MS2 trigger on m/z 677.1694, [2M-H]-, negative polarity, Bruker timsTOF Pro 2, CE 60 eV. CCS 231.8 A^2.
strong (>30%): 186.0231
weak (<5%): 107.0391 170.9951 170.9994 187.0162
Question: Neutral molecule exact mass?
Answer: 339.0889
Question: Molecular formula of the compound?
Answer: C14H17N3O5S
Question: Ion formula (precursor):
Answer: C28H33N6O10S2-
Question: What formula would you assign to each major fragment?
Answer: 186.0231 C7H8NO3S-
Question: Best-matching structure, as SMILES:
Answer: CCc1cc(CNS(=O)(=O)c2ccc(OC)c(C(=O)O)c2)[nH]n1
Question: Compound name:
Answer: 5-{[(3-ethyl-1H-pyrazol-5-yl)methyl]sulfamoyl}-2-methoxybenzoic acid
